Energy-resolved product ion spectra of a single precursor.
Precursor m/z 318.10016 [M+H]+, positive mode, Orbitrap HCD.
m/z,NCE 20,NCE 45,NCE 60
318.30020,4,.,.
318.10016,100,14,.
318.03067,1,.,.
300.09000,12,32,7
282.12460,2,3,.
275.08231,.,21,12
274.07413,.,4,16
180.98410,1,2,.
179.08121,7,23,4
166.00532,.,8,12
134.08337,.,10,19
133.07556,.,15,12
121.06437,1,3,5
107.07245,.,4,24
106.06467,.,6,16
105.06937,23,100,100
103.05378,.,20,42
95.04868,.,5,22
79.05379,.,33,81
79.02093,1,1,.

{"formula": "C16H16ClN3O2", "smiles": "COc1ccc(Cl)cc1NC(=O)c1cc2c(nn1)CCCC2"}
